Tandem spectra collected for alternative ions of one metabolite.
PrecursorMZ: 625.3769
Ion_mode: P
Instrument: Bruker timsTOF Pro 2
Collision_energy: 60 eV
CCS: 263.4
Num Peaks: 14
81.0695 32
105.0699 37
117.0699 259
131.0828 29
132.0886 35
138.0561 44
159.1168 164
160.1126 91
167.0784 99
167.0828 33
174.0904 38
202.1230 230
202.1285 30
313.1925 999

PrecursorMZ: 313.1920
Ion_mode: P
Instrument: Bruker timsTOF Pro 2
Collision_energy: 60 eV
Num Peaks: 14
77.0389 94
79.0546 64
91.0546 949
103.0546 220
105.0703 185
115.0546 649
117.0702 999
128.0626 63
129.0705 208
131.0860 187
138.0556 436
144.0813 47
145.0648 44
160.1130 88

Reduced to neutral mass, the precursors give 312.1848 from 625.3769 as [2M+H]+; 312.1847 from 313.1920 as [M+H]+.
formula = C19H24N2O2
fragments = from the [2M+H]+ precursor, 313.1925 C19H25N2O2+, 202.1230 C13H16NO+, 160.1126 C11H14N+, 159.1168 C12H15+, 117.0699 C9H9+
smiles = CC(C)c1cc(C(=O)N2CCC(C)(c3ccccc3)CC2)no1
